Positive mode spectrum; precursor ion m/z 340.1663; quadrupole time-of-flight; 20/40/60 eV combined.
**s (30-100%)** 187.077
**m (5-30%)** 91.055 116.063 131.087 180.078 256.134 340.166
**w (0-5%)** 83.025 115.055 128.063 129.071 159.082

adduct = [M+H]+
candidate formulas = C19H21N3O3 (+2.2 ppm), C16H28ClF2NS (-2.6 ppm), C19H24ClF2N (+7.3 ppm); 44 CHNOPSFCl formulas within 10 ppm
formula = C19H21N3O3
groups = amide; benzene ring; pyrrolidine; furan
smiles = Cc1noc(C2CCCN2C(=O)c2oc3c(C)ccc(C)c3c2C)n1
